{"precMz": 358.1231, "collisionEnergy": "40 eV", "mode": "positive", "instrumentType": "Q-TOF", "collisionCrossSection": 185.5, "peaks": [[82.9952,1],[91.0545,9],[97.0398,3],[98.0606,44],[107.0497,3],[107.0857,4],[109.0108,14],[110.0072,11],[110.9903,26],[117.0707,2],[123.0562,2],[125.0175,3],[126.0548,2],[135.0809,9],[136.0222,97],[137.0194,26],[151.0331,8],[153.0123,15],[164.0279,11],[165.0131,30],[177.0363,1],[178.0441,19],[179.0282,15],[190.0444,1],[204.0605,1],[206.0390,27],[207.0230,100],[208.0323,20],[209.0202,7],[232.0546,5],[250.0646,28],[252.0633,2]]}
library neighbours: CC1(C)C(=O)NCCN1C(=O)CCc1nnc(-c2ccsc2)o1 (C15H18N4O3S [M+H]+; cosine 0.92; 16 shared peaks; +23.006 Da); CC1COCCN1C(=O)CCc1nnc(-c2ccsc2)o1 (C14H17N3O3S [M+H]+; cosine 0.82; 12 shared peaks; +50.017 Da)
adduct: [M+H]+
candidate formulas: C18H19N3O3S (+3.1 ppm), C13H17F2N7OS (-7.0 ppm), C9H18F2N7O4P (+9.0 ppm), C10H17F6N3O4 (+9.8 ppm); 86 CHNOPSFCl formulas within 10 ppm
formula: C18H19N3O3S
smiles: Cc1ccccc1OCCNC(=O)CCc1nnc(-c2ccsc2)o1
